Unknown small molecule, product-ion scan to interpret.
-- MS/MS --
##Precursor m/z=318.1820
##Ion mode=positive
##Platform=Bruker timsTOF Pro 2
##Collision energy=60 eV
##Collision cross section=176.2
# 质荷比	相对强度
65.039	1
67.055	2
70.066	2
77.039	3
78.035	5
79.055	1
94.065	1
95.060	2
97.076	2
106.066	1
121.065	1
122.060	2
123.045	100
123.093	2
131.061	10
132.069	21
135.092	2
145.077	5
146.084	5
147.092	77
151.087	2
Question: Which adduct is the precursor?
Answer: [M+H]+
Question: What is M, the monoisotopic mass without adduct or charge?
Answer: 317.1739
Question: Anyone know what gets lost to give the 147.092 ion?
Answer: C8H13NO3
Question: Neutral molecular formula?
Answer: C17H23N3O3
Question: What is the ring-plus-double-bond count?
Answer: 8
Question: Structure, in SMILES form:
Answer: O(C)C1CC(c2nc(C)c(C)[nH]2)N(C(=O)c2c(C)coc2C)C1
